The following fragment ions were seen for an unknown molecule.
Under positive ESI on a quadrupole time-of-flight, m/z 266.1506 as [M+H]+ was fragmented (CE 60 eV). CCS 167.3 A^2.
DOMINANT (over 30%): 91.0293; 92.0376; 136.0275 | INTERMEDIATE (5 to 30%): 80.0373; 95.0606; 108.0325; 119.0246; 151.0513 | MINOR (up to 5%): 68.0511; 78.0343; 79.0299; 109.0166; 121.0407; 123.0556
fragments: 136.0275 C6H4N2O2+; 119.0246 C6H3N2O+; 108.0325 C5H4N2O+; 92.0376 C5H4N2+; 91.0293 C5H3N2+
formula: C13H19N3O3
rdbe: 6
smiles: COc1ncccc1NC(=O)N1CC(C(C)(C)O)C1
